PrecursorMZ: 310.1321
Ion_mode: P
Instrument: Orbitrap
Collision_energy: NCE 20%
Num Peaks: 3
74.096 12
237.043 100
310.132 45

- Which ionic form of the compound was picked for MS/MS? [M+H]+
- Elemental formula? C15H20ClN3O2
- Elemental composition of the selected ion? C15H21ClN3O2+
- Ring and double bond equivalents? 7
- Structural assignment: CCN(CC)CCNC(=O)c1cc(C#N)c(Cl)cc1OC
